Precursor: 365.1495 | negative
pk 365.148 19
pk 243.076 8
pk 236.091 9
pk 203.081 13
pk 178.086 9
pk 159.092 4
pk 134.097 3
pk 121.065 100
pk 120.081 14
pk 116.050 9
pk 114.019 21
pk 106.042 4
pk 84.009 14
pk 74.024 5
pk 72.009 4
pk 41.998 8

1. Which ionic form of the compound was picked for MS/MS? [M-H]-
2. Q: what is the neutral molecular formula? C21H22N2O4
3. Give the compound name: 2-[2-(2,5-dimethylphenoxy)acetamido]-3-(1H-indol-3-yl)propanoicacid
4. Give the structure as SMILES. Cc1ccc(C)c(OCC(=O)NC(Cc2c[nH]c3ccccc23)C(=O)O)c1
5. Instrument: Orbitrap ID-X, MSn scans merged into one pseudo-MS2
6. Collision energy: NCE 20/30/40/60 merged
